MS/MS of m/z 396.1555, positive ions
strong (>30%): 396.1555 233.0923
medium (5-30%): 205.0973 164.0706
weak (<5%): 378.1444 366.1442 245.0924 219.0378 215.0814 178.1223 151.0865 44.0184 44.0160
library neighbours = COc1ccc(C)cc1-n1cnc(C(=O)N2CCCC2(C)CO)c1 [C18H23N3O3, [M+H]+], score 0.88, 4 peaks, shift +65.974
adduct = [M+H]+
formula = C21H21N3O5
smiles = c1(NC(=O)C2CC(=O)N(c3ccc4c(c3)OCCO4)C2)cnc2c(c1)COCC2
instrument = Orbitrap ID-X
collision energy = NCE 20
